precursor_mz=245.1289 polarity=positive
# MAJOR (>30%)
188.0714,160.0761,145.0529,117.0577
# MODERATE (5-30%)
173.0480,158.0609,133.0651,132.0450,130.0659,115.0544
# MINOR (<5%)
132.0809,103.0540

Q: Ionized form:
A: [M+H]+
Q: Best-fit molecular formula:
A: C14H16N2O2
Q: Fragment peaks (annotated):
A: 188.0714 C11H10NO2+, 160.0761 C10H10NO+, 145.0529 C9H7NO+
Q: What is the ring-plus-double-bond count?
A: 8
Q: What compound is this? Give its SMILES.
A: COc1ccc2nc(O)c(CNC3CC3)cc2c1
Q: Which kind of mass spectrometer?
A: Bruker timsTOF Pro 2
Q: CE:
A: 40 eV
Q: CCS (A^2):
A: 155.1
